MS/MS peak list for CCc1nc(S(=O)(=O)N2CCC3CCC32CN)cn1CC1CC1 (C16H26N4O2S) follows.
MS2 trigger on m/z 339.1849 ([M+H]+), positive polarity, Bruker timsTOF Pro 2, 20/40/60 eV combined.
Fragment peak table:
# abundant
339.185 [C16H27N4O2S+]
# less abundant
322.159 [C16H24N3O2S+]	215.085 [C9H15N2O2S+]	213.070 [C9H13N2O2S+]	197.075 [C9H13N2OS+]	151.123 [C9H15N2+]	110.096 [C7H12N+]	109.087 [C7H11N+]	108.081 [C7H10N+]
# low abundance
230.096 [C9H16N3O2S+]	183.059 [C8H11N2OS+]	159.023	149.108 [C9H13N2+]	141.049 [C6H9N2S+]	94.065 [C6H8N+]	82.065 [C5H8N+]
CCS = 181.0
